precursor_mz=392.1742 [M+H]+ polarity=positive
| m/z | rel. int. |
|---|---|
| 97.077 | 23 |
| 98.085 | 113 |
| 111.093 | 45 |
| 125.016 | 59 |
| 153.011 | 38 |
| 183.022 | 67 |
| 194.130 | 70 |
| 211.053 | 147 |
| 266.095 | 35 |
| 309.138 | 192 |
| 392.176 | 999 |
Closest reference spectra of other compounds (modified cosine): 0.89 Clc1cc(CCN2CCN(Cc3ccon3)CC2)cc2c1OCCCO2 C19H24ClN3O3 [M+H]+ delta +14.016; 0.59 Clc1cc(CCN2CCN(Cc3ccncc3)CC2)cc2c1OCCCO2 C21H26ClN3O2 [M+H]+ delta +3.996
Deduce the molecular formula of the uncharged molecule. C20H26ClN3O3
Identify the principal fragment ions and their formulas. 309.138 C16H22ClN2O2+; 211.053 C11H12ClO2+; 98.085 C5H10N2+
Going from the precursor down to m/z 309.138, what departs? C4H5NO
Which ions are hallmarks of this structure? 125.016 = chlorobenzyl
Output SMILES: Cc1cc(CN2CCN(CCc3cc(Cl)c4c(c3)OCCCO4)CC2)no1
Which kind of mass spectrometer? Bruker timsTOF Pro 2
CE: stepped 20/40/60 eV
CCS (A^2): 187.8
